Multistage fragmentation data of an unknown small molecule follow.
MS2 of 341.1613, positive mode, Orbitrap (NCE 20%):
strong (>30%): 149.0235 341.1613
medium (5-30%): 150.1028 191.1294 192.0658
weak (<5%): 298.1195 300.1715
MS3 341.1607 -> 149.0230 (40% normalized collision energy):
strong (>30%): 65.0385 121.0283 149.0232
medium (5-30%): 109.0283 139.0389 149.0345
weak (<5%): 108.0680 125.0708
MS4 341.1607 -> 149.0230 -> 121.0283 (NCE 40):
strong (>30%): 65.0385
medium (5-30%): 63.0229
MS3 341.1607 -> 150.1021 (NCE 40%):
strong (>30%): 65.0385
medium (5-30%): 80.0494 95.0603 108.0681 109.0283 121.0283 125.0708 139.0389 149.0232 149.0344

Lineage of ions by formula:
C18H21N4O3+ -(C10H16N4)-> C8H5O3+ -(CO)-> C7H5O2+
C18H21N4O3+ -(C10H9NO3)-> C8H12N3+
Note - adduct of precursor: [M+H]+
Formula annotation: C18H20N4O3
Report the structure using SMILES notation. Cc1cnc(CN2CCN(C(=O)c3ccc4c(c3)OCO4)CC2)nc1
